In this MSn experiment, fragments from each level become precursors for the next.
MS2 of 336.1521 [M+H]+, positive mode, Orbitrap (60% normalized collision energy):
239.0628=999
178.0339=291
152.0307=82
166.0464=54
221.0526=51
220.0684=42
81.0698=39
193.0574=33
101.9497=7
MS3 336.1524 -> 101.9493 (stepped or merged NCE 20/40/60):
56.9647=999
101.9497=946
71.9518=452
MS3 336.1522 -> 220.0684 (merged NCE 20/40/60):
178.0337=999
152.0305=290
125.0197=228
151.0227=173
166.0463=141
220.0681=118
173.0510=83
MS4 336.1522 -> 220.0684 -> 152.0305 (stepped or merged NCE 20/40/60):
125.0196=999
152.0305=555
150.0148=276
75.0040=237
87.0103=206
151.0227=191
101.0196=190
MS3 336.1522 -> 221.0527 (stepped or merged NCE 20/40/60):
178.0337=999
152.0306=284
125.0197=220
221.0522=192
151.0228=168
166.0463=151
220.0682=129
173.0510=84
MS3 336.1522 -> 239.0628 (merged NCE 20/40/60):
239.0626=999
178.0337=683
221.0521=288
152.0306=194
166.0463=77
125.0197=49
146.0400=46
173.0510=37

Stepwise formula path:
C17H20F2N3O2+ -(C6H12O2)-> C11H8F2N3+
C17H20F2N3O2+ -(C6H13NO)-> C11H7F2N2O+
formula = C17H19F2N3O2
smiles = Cc1cc(C(=O)NCC2CCCOC2)nn1-c1ccc(F)cc1F
